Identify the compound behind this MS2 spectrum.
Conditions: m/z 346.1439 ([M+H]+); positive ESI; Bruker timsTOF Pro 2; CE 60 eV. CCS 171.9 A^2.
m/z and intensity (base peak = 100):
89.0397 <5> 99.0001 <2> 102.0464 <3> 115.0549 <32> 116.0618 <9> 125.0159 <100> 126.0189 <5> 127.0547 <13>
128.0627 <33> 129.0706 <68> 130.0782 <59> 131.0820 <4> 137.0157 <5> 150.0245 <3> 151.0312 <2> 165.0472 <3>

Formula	C17H20ClN5O
Smiles	c1(CC2(C(=O)N3CCCC(c4nnn[nH]4)C3)CC2)ccccc1Cl
Name	1-{1-[(2-chlorophenyl)methyl]cyclopropanecarbonyl}-3-(1H-1,2,3,4-tetrazol-5-yl)piperidine
